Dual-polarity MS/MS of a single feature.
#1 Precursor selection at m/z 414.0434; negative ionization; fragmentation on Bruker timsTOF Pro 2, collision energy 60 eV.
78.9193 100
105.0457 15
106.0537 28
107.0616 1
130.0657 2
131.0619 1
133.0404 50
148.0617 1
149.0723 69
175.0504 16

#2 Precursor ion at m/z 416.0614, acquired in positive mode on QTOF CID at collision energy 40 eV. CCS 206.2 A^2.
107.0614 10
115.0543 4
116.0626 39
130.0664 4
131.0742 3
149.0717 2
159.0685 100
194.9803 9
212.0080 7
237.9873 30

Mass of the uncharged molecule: 415.0507 from 414.0434 as [M-H]-; 415.0541 from 416.0614 as [M+H]+.
Elemental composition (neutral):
C19H18BrN3O3
Main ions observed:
from the [M+H]+ precursor, 237.9873 C10H9BrNO+; 194.9803 C9H8Br+; 159.0685 C10H9NO+; 116.0626 C9H8+; 107.0614 C6H7N2+
Predicted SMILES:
CC(=O)Nc1ccc(NC(=O)C(=O)N2CCc3cc(Br)ccc3C2)cc1
Library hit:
2-(6-bromo-1,2,3,4-tetrahydroisoquinolin-2-yl)-N-(4-acetamidophenyl)-2-oxoacetamide
